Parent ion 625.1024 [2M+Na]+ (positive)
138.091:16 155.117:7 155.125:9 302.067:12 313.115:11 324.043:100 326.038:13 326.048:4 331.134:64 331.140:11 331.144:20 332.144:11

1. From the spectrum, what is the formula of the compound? C11H15N3O3S2
2. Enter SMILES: c1(C(=O)NCC2CSC2)ccc(S(=O)(=O)NC)nc1
3. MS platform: Bruker timsTOF Pro 2
4. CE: 40 eV
5. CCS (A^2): 236.5
